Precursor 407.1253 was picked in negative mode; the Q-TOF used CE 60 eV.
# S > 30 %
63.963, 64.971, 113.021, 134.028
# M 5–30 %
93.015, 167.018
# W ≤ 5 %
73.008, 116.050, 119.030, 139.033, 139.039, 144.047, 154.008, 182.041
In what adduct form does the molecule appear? [M-H]-. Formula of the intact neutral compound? C20H22F2N2O3S. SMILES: C1CCCN1S(=O)(=O)c1ccc(C)c(C(=O)NC(C)c2ccc(F)c(F)c2)c1.
